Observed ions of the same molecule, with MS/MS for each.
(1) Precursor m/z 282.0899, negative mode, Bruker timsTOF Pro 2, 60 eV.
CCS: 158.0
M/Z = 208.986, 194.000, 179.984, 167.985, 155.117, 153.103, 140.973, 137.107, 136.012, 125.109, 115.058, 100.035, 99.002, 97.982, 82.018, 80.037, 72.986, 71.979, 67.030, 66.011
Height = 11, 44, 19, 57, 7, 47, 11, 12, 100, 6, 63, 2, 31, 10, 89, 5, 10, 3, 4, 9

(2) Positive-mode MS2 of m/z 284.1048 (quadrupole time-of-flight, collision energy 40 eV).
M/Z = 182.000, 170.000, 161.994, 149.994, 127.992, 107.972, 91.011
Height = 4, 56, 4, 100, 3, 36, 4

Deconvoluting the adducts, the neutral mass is 283.0972 from 282.0899 as [M-H]-, 283.0975 from 284.1048 as [M+H]+.
formula: C10H16F3N3OS
fragments: from the [M-H]- precursor, 194.000 C5H3F3N3S-; 179.984 C4HF3N3S-; 167.985 C3HF3N3S-; 97.982 C2N3S-
smiles: CC(C)(C)CC(CO)Nc1nc(C(F)(F)F)ns1
